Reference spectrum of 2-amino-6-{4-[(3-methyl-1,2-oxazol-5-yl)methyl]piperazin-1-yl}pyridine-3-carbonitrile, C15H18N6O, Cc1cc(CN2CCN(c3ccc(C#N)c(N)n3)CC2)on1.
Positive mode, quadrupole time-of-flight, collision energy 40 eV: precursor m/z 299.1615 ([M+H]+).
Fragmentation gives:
M/Z	Height	Annotation
68.0502	4	C4H6N+
82.0658	8	C5H8N+
96.0447	24	C5H6NO+
118.0404	22	C6H4N3+
120.0562	3	C6H6N3+
134.0590	11	C8H8NO+
134.0719	3	C7H8N3+
135.0669	16	C6H7N4+
139.0871	5	C7H11N2O+
144.0562	5	C8H6N3+
147.0670	9	C7H7N4+
159.0668	11	C8H7N4+
161.0827	100	C8H9N4+
171.0673	3	C9H7N4+
173.0828	7	C9H9N4+
185.0827	6	C10H9N4+
186.0800	6
187.0981	63	C10H11N4+
201.1015	11
216.1250	8	C11H14N5+
